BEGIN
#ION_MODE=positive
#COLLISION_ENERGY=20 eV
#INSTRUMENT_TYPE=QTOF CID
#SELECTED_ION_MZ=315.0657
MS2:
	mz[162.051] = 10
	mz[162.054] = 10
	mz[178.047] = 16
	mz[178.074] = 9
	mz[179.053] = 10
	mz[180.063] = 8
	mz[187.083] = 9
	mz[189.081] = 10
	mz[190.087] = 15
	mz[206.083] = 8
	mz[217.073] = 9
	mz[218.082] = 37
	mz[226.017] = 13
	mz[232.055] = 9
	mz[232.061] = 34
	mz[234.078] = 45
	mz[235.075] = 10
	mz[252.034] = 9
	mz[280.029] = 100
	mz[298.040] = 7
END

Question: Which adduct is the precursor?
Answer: [M+H]+
Question: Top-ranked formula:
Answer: C12H14N2O6S
Question: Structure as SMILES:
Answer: COc1ccc(S(N)(=O)=O)cc1NC(=O)C1CC1C(=O)O
